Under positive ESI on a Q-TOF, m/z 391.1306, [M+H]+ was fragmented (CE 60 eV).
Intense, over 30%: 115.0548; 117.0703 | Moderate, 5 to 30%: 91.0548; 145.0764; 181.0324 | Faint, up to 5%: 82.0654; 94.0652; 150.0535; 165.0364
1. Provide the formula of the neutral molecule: C17H21F3N2O3S
2. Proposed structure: O=C(NCC(F)(F)F)C1CCN(S(=O)(=O)c2ccc3c(c2)CCC3)CC1
